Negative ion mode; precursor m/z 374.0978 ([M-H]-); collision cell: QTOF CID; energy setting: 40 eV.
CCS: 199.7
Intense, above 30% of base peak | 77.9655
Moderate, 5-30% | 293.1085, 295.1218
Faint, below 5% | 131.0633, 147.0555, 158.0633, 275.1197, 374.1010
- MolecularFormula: C18H18FN3O3S
- Assigned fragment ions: 293.1085 C18H14FN2O-, 77.9655 NO2S-
- Structure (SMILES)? NS(=O)(=O)N1CCc2ccc(NC(=O)C3CC3c3ccccc3F)cc21
- Which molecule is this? 2-(2-fluorophenyl)-N-(1-sulfamoyl-2,3-dihydro-1H-indol-6-yl)cyclopropane-1-carboxamide
